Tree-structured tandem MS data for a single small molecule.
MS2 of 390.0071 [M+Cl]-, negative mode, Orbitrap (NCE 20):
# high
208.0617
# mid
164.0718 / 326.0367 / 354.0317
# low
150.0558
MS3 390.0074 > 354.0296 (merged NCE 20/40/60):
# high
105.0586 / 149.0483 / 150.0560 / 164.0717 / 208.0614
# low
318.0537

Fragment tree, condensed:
C16H15Cl3NO4- -(ClH)-> C16H14Cl2NO4-
1. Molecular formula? C16H15Cl2NO4
2. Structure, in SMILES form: C1(C)=C(C(=O)O)C(c2cccc(Cl)c2Cl)C(C(=O)OC)=C(C)N1
3. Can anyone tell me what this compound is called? 4-(2,3-Dichlorophenyl)-5-(methoxycarbonyl)-2,6-dimethyl-1,4-dihydropyridine-3-carboxylic acid
